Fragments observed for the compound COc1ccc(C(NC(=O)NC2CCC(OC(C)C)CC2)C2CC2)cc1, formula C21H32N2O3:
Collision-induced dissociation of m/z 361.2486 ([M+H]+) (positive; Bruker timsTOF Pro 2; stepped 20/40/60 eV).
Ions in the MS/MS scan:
91.0549:9 107.0498:4 119.0498:4 121.0656:11 129.0705:5 131.0502:5 146.0735:12 161.0973:100
CCS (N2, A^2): 194.3
